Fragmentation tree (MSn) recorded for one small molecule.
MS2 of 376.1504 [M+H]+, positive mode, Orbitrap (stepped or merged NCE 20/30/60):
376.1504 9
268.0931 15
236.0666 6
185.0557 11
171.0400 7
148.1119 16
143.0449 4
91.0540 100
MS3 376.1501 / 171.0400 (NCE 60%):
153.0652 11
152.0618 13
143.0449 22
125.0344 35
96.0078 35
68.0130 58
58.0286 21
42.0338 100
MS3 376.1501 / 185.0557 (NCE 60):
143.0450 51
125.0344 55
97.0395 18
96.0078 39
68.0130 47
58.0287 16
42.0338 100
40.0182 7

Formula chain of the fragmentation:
C18H22N3O6+, minus C12H15NO2 gives C6H7N2O4+
C18H22N3O6+, minus C11H13NO2 gives C7H9N2O4+
{"formula": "C18H21N3O6", "smiles": "COC(=O)c1nc(C(C)(C)NC(=O)OCc2ccccc2)n(C)c(=O)c1O"}
